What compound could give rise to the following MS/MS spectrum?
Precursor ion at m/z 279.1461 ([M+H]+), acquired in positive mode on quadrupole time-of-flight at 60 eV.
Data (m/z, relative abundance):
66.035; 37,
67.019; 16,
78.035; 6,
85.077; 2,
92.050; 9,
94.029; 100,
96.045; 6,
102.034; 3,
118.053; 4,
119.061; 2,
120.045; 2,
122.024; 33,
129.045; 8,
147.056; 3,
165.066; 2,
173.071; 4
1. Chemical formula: C13H18N4O3
2. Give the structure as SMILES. CCNC(=O)N1CCN(C(=O)c2cc[nH]c(=O)c2)CC1
3. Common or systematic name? N-ethyl-4-(2-oxo-1,2-dihydropyridine-4-carbonyl)piperazine-1-carboxamide
